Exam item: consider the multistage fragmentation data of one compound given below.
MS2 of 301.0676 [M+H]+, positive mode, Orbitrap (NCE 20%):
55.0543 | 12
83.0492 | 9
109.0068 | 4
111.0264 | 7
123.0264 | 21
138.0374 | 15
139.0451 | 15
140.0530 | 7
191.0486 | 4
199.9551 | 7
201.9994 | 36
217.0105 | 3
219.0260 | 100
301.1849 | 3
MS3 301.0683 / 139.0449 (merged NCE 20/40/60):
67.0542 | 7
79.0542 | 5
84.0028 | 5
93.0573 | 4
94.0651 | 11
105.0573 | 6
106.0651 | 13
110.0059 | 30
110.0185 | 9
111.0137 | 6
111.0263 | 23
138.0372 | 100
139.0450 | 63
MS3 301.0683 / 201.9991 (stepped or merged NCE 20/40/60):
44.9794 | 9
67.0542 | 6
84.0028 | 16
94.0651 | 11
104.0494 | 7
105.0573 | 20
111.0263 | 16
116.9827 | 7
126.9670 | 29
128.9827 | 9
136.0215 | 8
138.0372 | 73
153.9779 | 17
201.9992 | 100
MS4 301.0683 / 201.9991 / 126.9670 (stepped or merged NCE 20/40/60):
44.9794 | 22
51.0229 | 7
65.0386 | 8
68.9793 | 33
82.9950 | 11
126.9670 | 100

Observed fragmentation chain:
C12H17N2O3S2+, minus C5H8NO3S gives C7H9NS+
C12H17N2O3S2+, minus C5H9NO gives C7H8NO2S2+
{"formula": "C12H16N2O3S2", "smiles": "O=C(CC1CC1)NS(=O)(=O)N1CCc2sccc2C1"}
